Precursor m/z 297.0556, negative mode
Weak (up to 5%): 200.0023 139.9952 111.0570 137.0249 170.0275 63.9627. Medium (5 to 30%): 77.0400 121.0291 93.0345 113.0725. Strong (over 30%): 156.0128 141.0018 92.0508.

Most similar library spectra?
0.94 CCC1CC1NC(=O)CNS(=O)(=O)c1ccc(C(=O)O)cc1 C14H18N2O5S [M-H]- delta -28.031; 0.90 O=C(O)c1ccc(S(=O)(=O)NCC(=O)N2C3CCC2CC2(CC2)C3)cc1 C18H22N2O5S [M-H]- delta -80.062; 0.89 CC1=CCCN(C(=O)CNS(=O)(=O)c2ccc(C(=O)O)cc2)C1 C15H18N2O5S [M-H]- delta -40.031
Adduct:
[M-H]-
Elemental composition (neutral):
C12H14N2O5S
Lost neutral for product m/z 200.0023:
C5H7NO
Give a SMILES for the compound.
O=C(CNS(=O)(=O)c1ccc(C(=O)O)cc1)NC1CC1
Instrument:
Bruker timsTOF Pro 2
Which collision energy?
40 eV
CCS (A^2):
166.2
